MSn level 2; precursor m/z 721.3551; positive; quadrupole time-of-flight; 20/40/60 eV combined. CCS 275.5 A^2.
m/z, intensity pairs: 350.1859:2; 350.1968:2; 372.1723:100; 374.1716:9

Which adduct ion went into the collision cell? [2M+Na]+
Molecular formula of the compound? C18H27N3O2S
